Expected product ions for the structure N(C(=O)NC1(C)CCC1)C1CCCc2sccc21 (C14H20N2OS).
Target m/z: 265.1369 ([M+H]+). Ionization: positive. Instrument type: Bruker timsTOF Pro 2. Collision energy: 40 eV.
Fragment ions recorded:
strong (>30%): 137.0426 [C8H9S+]
medium (5-30%): 97.0110 [C5H5S+] 103.0549 135.0267 [C8H7S+] 139.0387
weak (<5%): 91.0548
